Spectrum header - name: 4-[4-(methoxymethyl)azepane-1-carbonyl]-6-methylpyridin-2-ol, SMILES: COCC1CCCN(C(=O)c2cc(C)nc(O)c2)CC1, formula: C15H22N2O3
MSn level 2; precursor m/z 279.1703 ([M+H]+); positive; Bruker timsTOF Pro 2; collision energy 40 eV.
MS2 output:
strong (>30%): 108.045 [C6H6NO+] 136.040 [C7H6NO2+]
medium (5-30%): 80.050 [C5H6N+] 92.050 [C6H6N+] 110.061 [C6H8NO+] 110.097 [C7H12N+] 112.113 [C7H14N+] 177.067 [C9H9N2O2+]
weak (<5%): 95.086 [C7H11+] 153.067 [C7H9N2O2+] 165.067 [C8H9N2O2+]
CCS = 170.1
